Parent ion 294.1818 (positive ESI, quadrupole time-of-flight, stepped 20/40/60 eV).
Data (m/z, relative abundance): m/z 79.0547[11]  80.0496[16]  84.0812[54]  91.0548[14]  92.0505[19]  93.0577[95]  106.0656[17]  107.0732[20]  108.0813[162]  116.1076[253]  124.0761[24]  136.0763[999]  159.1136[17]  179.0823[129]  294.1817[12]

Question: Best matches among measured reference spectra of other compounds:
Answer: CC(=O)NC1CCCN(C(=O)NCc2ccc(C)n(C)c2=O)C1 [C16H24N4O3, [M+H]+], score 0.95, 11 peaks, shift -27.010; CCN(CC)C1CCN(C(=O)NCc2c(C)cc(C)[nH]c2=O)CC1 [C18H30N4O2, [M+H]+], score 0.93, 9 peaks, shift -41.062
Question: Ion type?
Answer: [M+H]+
Question: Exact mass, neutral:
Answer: 293.1739
Question: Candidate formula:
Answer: C15H23N3O3
Question: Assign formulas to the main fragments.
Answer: 179.0823 C9H11N2O2+; 136.0763 C8H10NO+; 116.1076 C6H14NO+; 108.0813 C7H10N+; 93.0577 C6H7N+; 84.0812 C5H10N+
Question: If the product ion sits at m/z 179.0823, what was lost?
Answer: C6H13NO
Question: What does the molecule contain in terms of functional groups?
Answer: methoxy, urea, pyridine
Question: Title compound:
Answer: 3-cyclopropyl-1-[(4,6-dimethyl-2-oxo-1,2-dihydropyridin-3-yl)methyl]-3-(2-methoxyethyl)urea
Question: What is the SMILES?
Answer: COCCN(C(=O)NCc1c(C)cc(C)[nH]c1=O)C1CC1
